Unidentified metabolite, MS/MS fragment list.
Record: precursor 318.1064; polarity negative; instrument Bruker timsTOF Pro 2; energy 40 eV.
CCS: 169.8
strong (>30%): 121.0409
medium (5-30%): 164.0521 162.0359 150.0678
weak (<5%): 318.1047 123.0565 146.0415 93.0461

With [M-H]- as the ion type, we get M = 318.1064 + 1.0073 = 319.1137.
Elemental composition C16H15F2N3O2 (+1.4 ppm, RDBE 10), picked from 51 formulas within 10 ppm.
So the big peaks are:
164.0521 C9H7FNO-, loss of C7H7FN2O
162.0359 C9H5FNO-, loss of C7H9FN2O
150.0678 C7H8N3O-, loss of C9H6F2O
123.0565 C6H7N2O-, loss of C10H7F2NO
121.0409 C6H5N2O-, loss of C10H9F2NO
Structural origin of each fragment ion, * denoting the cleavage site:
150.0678 *N1CCc2nc[nH]c(=O)c2C1
This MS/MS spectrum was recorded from c1(CCC(=O)N2CCc3nc[nH]c(=O)c3C2)cc(F)ccc1F, which has the formula C16H15F2N3O2.
